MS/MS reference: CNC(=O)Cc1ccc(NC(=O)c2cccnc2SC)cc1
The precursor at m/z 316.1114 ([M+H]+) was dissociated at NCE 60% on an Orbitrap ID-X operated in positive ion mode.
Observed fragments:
[44.9791|0.03 = CHS+; 78.0335|0.05 = C5H4N+; 80.0491|0.22 = C5H6N+; 96.0440|1.00; 97.0103|0.11; 122.0056|0.03 = C6H4NS+; 124.0212|0.73 = C6H6NS+; 152.0163|0.72 = C7H6NOS+]
